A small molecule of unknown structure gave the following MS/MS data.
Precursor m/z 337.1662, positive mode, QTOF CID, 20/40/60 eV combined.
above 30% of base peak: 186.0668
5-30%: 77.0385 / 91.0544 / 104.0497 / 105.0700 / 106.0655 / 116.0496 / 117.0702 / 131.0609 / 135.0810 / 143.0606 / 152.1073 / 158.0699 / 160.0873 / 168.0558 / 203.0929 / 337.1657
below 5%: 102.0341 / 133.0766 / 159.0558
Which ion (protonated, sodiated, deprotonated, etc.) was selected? [M+H]+
Neutral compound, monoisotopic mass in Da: 336.1586
Neutral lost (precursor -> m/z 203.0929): C9H10O
Give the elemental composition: C19H20N4O2
How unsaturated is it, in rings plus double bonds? 12
Write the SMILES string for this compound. O=C(Nc1cnn(-c2ccccc2)c1)NC(CCO)c1ccccc1
